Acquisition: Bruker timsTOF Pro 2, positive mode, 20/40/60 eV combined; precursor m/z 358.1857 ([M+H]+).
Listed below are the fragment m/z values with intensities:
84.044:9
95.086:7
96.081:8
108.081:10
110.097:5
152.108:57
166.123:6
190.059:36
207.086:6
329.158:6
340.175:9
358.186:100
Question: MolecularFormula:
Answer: C16H22F3N5O
Question: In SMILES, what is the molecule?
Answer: O=C(NCCNc1nccc(C(F)(F)F)n1)C1CC1C1CCNCC1
